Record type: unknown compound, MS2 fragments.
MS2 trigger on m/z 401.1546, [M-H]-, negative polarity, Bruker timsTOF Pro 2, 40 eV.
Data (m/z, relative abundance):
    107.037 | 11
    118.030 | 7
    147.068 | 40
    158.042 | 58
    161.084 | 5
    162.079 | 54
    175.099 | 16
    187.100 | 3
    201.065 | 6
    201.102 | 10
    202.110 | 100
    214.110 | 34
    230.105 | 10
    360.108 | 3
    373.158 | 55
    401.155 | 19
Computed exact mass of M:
402.1616
Which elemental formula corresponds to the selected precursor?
C19H19F2N6O2-
Top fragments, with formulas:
373.158 C18H19F2N6O-, 202.110 C10H12N5-, 158.042 C7H6F2NO-
What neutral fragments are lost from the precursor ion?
CO (carbon monoxide) to 373.158
Formula:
C19H20F2N6O2
Which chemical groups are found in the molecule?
lactam, benzene ring, pyrimidine
Give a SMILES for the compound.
CCc1cc(NC2CCCN(c3ccc(OC(F)F)cc3)C2=O)n2ncnc2n1
